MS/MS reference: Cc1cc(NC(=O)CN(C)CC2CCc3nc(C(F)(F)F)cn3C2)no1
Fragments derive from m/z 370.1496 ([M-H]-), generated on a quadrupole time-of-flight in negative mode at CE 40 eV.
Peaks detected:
mass/charge	Relative intensity
97.041	100.0
314.125	43.6
203.080	28.8
96.033	24.1
148.025	16.6
189.066	9.7
244.108	4.2
82.030	2.7
Ion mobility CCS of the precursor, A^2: 188.2
